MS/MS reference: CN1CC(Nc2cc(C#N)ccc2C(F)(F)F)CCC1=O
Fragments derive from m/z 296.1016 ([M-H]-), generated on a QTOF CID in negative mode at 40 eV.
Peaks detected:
- ABUNDANT (30-100%): 185.0337 [C8H4F3N2-]
- LESS ABUNDANT (5-30%): 125.0146 145.0215 165.0267 [C8H3F2N2-] 170.0230 [C8H3F3N-] 179.0614 [C12H7N2-] 220.0516 221.0602
